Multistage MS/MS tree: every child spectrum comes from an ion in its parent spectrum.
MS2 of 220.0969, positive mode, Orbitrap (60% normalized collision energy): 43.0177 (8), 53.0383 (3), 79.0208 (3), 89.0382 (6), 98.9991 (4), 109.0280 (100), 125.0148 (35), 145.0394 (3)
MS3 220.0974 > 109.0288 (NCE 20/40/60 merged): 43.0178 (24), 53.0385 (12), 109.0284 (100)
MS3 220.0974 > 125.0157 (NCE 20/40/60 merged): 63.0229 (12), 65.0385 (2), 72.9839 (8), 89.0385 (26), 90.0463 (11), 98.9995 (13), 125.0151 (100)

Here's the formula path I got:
C12H14NO3+ -(C6H9NO)-> C6H5O2+
ADDUCT	[M+H-H2O]+
FORMULA	C12H15NO4
SMILES	Cc1occc1C(=O)NC1(C(=O)O)CCCC1
